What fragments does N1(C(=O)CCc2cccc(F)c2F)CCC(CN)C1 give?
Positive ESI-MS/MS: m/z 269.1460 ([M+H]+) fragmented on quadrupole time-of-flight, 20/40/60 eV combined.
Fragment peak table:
269.147:100%(C14H19F2N2O+) 240.120:2%(C13H16F2NO+) 141.052:41%(C8H7F2+) 127.036:9%(C7H5F2+) 121.045:8% 115.036:2%(C6H5F2+) 101.108:38%(C5H13N2+) 101.039:17%(C8H5+) 91.055:3%(C7H7+) 84.081:29%(C5H10N+)
